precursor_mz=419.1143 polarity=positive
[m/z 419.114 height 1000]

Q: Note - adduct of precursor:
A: [M+H]+
Q: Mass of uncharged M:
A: 418.1075
Q: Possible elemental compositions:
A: C20H17F3N4OS (-1.2 ppm), C16H29Cl2FN2OS2 (-2.9 ppm), C19H24F2O4S2 (-3.3 ppm), C16H19F5O7 (+4.6 ppm); 117 CHNOPSFCl formulas within 5 ppm
Q: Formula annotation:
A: C20H17F3N4OS
Q: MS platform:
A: Orbitrap ID-X
Q: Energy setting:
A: NCE 15
